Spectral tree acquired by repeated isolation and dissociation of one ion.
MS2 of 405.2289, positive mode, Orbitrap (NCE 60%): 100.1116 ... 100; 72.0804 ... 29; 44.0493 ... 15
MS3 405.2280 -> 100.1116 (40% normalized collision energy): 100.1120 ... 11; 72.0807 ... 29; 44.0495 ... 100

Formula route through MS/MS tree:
C24H29N4O2+ -(C18H15N3O2)-> C6H14N+
{"adduct": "[M+H]+", "formula": "C24H28N4O2", "smiles": "CCN(CC)CCn1c2ccccc2n2c(C(C)=O)c(-c3ccc(OC)cc3)nc12"}
